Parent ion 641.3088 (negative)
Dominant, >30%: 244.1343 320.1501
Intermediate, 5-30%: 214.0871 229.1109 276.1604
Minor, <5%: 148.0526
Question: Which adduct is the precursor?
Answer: [2M-H]-
Question: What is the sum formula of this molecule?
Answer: C17H23NO5
Question: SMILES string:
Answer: COc1c(C)cc(C(=O)N2CC(OC)CC2CC(=O)O)cc1C
Question: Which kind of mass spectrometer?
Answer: Bruker timsTOF Pro 2
Question: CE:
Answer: stepped 20/40/60 eV
Question: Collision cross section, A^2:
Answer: 245.1
